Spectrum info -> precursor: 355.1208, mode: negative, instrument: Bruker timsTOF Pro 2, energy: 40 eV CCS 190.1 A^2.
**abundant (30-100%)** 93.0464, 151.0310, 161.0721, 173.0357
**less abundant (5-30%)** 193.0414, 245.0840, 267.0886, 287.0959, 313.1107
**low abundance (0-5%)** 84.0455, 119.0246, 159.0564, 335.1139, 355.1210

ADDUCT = [M-H]-
FORMULA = C18H17FN4O3
SMILES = CC(=O)Nc1cc(NC(=O)c2ccnc(NC(=O)C3CC3)c2)ccc1F
